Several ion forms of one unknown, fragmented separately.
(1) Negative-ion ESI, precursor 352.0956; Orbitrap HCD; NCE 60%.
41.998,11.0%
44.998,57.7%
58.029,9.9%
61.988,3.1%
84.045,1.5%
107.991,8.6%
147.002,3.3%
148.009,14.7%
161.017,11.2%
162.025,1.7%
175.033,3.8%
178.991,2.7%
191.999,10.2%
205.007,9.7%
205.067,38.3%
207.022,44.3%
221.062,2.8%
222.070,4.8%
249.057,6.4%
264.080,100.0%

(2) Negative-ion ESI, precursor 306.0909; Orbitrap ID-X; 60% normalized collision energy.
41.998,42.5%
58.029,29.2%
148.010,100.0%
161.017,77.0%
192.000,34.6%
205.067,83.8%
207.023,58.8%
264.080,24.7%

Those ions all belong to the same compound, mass 307.0974 from 352.0956 as [M+HCOO]-; 307.0982 from 306.0909 as [M-H]-.
formula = C14H17N3O3S
fragments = from the [M-H]- precursor, 207.023 C9H7N2O2S-, 205.067 C10H11N3S-, 161.017 C8H5N2S-, 148.010 C7H4N2S-, 41.998 CNO-
smiles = COC(=O)c1cnc(NCCCNC(C)=O)c2ccsc12
